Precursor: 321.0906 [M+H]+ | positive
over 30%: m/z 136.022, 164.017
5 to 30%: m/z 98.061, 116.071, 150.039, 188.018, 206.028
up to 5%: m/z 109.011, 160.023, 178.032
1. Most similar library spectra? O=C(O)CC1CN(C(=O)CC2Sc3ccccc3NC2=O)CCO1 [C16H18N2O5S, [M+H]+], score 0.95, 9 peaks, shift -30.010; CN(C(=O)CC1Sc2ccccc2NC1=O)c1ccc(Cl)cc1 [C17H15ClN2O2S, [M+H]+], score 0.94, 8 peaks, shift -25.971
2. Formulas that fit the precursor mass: C15H16N2O4S (+0.8 ppm), C10H23Cl2N2O3P (+3.1 ppm), C15H19ClF2OS (+6.3 ppm); 79 CHNOPSFCl formulas within 10 ppm
3. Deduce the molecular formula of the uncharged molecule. C15H16N2O4S
4. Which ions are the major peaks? 188.018 C10H6NOS+; 164.017 C8H6NOS+; 136.022 C7H6NS+
5. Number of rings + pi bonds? 9
6. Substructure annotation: carboxylic acid, amide, lactam, thioether, benzene ring, pyrrolidine
7. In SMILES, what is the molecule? O=C(O)C1CCN(C(=O)CC2Sc3ccccc3NC2=O)C1
8. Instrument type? Bruker timsTOF Pro 2
9. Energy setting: 40 eV
10. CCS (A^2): 170.9
